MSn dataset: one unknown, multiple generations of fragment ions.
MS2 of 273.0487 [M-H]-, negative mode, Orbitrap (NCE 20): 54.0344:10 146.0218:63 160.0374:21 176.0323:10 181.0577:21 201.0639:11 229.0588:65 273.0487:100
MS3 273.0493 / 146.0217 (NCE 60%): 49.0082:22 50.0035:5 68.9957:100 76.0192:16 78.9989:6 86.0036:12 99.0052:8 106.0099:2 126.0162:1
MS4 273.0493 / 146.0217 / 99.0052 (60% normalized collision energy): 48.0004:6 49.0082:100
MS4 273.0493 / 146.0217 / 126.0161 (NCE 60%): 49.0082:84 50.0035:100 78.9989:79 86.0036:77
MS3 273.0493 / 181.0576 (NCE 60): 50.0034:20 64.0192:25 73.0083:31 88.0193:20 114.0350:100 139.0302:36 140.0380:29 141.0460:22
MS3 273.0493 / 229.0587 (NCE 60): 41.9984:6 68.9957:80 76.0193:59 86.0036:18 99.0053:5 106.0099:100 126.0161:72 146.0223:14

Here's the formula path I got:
C11H8F3N2O3-, minus C5H5NO3 gives C6H3F3N-, minus CH2FN gives C5HF2-
C11H8F3N2O3-, minus C5H5NO3 gives C6H3F3N-, minus FH gives C6H2F2N-
C11H8F3N2O3-, minus C2HFO3 gives C9H7F2N2-
C11H8F3N2O3-, minus CO2 gives C10H8F3N2O-
State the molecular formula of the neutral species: C11H9F3N2O3. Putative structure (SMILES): O=C(NC1(C(=O)O)CC1)c1ccc(C(F)(F)F)cn1.
